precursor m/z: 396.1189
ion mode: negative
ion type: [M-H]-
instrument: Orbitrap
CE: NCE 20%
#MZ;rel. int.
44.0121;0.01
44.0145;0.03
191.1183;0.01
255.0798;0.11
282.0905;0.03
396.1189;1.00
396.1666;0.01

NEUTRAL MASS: 397.1272
FORMULA: C18H21F2N3O3S
PRECURSOR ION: C18H20F2N3O3S-
FRAGMENTS: 282.0905 C12H16N3O3S-, 255.0798 C11H15N2O3S-
GROUPS: lactam; sulfonamide; benzene ring; aryl fluoride
SMILES: CC(C)CN1CCn2cc(S(=O)(=O)NCc3ccc(F)cc3F)cc2C1=O
